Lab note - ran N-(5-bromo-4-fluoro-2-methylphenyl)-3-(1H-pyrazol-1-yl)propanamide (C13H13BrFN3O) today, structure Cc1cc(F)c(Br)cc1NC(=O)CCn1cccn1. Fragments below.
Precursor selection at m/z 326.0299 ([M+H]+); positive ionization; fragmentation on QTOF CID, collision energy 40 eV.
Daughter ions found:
124.0562; 16 "C7H7FN+" | 125.0643; 100 "C7H8FN+" | 161.0644; 28 "C10H8FN+"
178.0669; 31 "C10H9FNO+" | 179.0744; 33 "C10H10FNO+" | 215.9825; 19 "C8H8BrFN+"
239.9821; 18 "C10H8BrFN+" | 257.9932; 64 "C10H10BrFNO+"
Ion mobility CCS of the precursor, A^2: 166.6
